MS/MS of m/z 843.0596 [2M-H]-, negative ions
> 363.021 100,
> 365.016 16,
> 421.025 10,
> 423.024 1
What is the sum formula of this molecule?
C18H15ClN2O6S
Instrument:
Bruker timsTOF Pro 2
Collision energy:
40 eV
CCS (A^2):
267.9
